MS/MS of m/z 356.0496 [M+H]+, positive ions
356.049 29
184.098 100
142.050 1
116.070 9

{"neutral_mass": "355.0419", "formula": "C15H18BrNO4", "groups": "carboxylic acid; amide; benzene ring; pyrrolidine; aryl bromide", "smiles": "O=C(O)C1CCN(C(=O)CCCOc2ccccc2Br)C1", "instrument": "Bruker timsTOF Pro 2", "collision_energy": "20 eV", "ccs": "171.2"}
